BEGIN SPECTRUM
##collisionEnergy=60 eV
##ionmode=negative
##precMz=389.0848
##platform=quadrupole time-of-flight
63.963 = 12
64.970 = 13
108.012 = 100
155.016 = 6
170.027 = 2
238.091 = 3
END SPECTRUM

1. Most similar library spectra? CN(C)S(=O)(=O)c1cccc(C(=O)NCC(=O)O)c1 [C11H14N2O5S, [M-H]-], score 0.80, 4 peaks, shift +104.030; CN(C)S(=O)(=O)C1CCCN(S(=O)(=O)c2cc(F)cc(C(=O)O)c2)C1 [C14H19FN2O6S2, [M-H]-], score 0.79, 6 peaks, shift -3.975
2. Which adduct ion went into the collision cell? [M-H]-
3. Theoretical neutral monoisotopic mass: 390.0919
4. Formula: C15H22N2O6S2
5. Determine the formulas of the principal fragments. 155.016 C7H7O2S-; 108.012 C2H6NO2S-; 64.970 HO2S-; 63.963 O2S-
6. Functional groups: carboxylic acid, sulfonamide, benzene ring, piperidine
7. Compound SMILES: Cc1c(C(=O)O)cccc1S(=O)(=O)N1CCCC(S(=O)(=O)N(C)C)C1
